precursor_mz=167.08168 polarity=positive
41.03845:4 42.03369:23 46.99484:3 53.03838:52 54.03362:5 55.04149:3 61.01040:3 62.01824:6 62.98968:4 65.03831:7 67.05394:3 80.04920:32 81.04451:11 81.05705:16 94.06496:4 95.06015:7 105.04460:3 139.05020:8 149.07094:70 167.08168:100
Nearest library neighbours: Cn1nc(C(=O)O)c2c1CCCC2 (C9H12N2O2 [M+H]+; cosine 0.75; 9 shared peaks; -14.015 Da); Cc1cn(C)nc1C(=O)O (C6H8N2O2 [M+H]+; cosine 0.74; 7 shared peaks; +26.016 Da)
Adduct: [M+H]+
Neutral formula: C8H10N2O2
Ion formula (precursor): C8H11N2O2+
Present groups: carboxylic acid, pyrazole
SMILES: C(=O)(O)c1cc(C2CC2)n(C)n1
Instrument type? Orbitrap ID-X
Collision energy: 45% (normalized)
